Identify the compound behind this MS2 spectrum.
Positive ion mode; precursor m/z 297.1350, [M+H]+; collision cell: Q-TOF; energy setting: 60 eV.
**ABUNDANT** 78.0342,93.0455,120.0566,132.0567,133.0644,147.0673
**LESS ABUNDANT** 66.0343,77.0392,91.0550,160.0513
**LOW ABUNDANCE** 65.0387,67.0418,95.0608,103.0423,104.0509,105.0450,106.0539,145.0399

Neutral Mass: 296.1273
Precursor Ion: C16H17N4O2+
Fragments: 147.0673 C7H7N4+; 133.0644 C9H9O+; 132.0567 C7H6N3+; 120.0566 C6H6N3+; 91.0550 C7H7+
Diagnostic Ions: 77.0392 = phenyl
Formula: C16H16N4O2
Rdbe: 11
Groups: amide, benzene ring, pyridine
Smiles: Cc1cccc(OCC(=O)NCc2nnc3ccccn23)c1
